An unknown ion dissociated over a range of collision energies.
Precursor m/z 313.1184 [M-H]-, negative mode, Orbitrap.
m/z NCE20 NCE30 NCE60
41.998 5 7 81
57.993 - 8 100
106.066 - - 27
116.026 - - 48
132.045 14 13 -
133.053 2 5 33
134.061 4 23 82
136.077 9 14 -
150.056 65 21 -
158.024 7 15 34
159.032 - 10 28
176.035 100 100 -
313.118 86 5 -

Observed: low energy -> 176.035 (C9H6NO3-) base peak; high energy -> 57.993 (CNO2-) base peak.
Elemental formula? C17H18N2O4
What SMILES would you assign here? O=C(NO)c1ccc(CC(=O)N(CCO)c2ccccc2)cc1
Name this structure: HPOB
